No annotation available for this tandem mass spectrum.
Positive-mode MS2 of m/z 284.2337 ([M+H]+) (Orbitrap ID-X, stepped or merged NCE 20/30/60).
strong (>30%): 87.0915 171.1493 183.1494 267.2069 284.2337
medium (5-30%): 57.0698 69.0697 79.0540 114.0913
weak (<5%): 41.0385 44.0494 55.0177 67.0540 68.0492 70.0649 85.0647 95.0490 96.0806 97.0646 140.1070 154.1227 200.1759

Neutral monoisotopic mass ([M+H]+): 284.2337 - 1.0073 = 283.2264 Da
Within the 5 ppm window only C15H29N3O2 is returned (error +1.6 ppm, RDBE 3).
The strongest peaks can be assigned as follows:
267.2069 C15H27N2O2+, loss of ammonia (H3N)
183.1494 C10H19N2O+, loss of C5H11NO
171.1493 C9H19N2O+, loss of C6H11NO
114.0913 C6H12NO+, loss of C9H18N2O
87.0915 C4H11N2+, loss of C11H19NO2
69.0697 C5H9+, loss of C10H21N3O2
57.0698 C4H9+, loss of C11H21N3O2; butyl cation
Substructure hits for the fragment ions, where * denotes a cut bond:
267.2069 *CCCCCC(=O)N1CCN(C(=O)CC(C)C)CC1
171.1493 *N1CCN(C(=O)CC(C)C)CC1
114.0913 *C(=O)CCCCCN
87.0915 *N1CCN(*)CC1
Result: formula C15H29N3O2, SMILES CC(C)CC(=O)N1CCN(C(=O)CCCCCN)CC1
